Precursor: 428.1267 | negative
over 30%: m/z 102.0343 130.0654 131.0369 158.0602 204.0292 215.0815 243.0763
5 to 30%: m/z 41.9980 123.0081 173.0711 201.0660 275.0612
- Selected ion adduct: [M-H]-
- Which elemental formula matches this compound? C21H23N3O5S
- Anything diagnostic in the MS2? 41.9980 = cyanate
- Propose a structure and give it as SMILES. COc1ccc(-c2c(C)noc2NC(C)=O)cc1S(=O)(=O)N(C)c1ccc(C)cc1
- Chemical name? N-(4-{4-METHOXY-3-[METHYL(4-METHYLPHENYL)SULFAMOYL]PHENYL}-3-METHYL-1,2-OXAZOL-5-YL)ACETAMIDE
- Which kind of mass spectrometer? Orbitrap ID-X
- Which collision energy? NCE 60%
